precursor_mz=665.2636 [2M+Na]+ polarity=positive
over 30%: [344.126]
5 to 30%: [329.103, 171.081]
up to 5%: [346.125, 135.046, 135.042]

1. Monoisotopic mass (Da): 321.1365
2. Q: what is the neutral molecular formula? C20H19NO3
3. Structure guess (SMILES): c1(C(=O)NCc2c(OC)ccc3ccccc23)ccc(OC)cc1
4. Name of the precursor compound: 4-methoxy-N-[(2-methoxynaphthalen-1-yl)methyl]benzamide
5. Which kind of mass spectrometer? Bruker timsTOF Pro 2
6. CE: 60 eV
7. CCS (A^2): 247.2
